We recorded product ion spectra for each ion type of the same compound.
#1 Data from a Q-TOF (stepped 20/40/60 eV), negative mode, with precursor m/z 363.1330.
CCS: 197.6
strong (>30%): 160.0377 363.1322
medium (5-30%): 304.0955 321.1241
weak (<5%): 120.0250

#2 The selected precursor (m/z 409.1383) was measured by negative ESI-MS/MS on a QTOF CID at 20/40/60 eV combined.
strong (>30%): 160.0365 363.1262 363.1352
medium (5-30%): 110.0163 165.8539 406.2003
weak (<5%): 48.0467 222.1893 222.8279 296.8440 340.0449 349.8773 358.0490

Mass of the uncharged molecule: 364.1403 from 363.1330 as [M-H]-, 364.1401 from 409.1383 as [M+HCOO]-.
1. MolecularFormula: C19H19F3N2O2
2. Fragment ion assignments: from the [M+HCOO]- precursor, 363.1352 C19H18F3N2O2-, 160.0365 C7H5F3N-
3. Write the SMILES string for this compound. CC(=O)NC(CC(=O)Nc1ccc(C(F)(F)F)cc1)c1ccc(C)cc1
